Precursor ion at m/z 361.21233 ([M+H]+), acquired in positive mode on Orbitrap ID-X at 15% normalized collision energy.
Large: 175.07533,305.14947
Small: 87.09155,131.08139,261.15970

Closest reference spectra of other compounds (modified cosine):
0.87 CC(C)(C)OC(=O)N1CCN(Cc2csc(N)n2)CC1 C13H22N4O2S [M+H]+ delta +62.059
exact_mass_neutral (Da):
360.2049
Which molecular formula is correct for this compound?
C20H28N2O4
Assign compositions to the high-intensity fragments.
305.14947 C16H21N2O4+; 261.15970 C15H21N2O2+; 175.07533 C11H11O2+; 131.08139 C5H11N2O2+
Predicted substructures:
amide, ketone, carbamate, benzene ring, piperazine
Structure, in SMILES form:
Cc1ccc(C(=O)CCC(=O)N2CCN(C(=O)OC(C)(C)C)CC2)cc1
